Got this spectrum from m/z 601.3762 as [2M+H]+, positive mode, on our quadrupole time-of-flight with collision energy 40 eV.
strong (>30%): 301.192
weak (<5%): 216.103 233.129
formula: C18H24N2O2
smiles: CC1(C)CC1C(=O)Nc1ccc(C(=O)NC2CCCC2)cc1
name: N-cyclopentyl-4-[(1S)-2,2-dimethylcyclopropaneamido]benzamide
